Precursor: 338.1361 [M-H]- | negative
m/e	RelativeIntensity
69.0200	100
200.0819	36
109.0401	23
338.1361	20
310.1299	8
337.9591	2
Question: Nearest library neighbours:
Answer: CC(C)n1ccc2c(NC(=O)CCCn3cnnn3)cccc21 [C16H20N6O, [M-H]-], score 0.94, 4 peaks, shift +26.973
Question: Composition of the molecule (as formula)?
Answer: C16H17N7O2
Question: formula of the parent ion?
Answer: C16H16N7O2-
Question: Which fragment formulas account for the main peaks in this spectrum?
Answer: 109.0401 C5H5N2O-, 69.0200 CHN4-
Question: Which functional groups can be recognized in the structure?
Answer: amide, ketone, benzene ring, imidazole
Question: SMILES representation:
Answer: Cn1ccnc1C(=O)c1cccc(NC(=O)CCCn2cnnn2)c1
Question: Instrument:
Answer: Orbitrap ID-X
Question: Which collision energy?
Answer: NCE 15%
